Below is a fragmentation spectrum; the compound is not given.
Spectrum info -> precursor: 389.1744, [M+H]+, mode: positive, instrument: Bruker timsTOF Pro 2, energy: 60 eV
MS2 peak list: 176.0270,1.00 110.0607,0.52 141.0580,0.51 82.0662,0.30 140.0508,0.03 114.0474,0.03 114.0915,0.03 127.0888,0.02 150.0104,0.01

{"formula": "C20H25ClN4O2", "groups": "lactam, secondary amine, tertiary amine, benzene ring, pyridine, morpholine, aryl chloride", "smiles": "O=C1CC(NCc2ccc(Cl)c3cccnc23)CN1CCN1CCOCC1"}
